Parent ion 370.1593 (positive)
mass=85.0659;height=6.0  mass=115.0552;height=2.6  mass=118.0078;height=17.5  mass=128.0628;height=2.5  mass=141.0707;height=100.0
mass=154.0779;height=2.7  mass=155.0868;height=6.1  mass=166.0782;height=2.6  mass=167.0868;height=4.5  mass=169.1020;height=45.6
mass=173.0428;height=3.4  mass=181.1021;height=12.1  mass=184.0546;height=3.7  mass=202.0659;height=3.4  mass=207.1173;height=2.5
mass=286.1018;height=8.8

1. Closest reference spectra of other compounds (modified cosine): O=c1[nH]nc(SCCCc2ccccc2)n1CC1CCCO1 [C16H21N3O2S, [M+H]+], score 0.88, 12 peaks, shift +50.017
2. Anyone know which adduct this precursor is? [M+H]+
3. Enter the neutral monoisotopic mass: 369.1511
4. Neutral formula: C20H23N3O2S
5. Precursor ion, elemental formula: C20H24N3O2S+
6. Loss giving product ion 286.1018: C5H8O
7. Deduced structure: O=c1[nH]nc(SCCCc2cccc3ccccc23)n1CC1CCCO1
8. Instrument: Bruker timsTOF Pro 2
9. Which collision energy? 40 eV
10. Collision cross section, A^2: 178.8
